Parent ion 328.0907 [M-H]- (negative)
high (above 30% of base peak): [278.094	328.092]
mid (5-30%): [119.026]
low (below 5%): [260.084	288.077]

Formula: C17H13F2N3O2
Precursor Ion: C17H12F2N3O2-
Fragments: 288.077 C17H10N3O2-; 278.094 C16H12N3O2-; 119.026 C6H3N2O-
Groups: amide, benzene ring, pyridine
Name: N-[3-(difluoromethoxy)pyridin-2-yl]-2-methylquinoline-6-carboxamide
Smiles: Cc1ccc2cc(C(=O)Nc3ncccc3OC(F)F)ccc2n1
Instrument: Bruker timsTOF Pro 2
Collision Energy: 20 eV
Ccs: 176.3
